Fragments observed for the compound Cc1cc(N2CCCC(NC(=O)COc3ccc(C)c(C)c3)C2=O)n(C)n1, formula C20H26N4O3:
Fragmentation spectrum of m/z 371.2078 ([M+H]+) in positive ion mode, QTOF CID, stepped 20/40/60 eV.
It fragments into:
371.209 100 C20H27N4O3+
164.119 27 C9H14N3+
207.125 22 C10H15N4O+
179.130 9 C9H15N4+
124.088 8 C6H10N3+
113.072 4 C5H9N2O+
221.140 4 C11H17N4O+
110.073 3 C5H8N3+
135.083 3 C9H11O+
105.071 3 C8H9+
192.114 2 C10H14N3O+
122.073 2 C6H8N3+
138.067 2 C6H8N3O+
Collision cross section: 200.6
